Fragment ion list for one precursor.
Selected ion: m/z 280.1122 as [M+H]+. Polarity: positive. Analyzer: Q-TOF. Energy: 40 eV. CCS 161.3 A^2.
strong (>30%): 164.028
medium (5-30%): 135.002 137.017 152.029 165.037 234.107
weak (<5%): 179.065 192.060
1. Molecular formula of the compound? C13H17N3O2S
2. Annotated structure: C(=O)(O)C(CC)(CC)CNc1ncnc2ccsc12
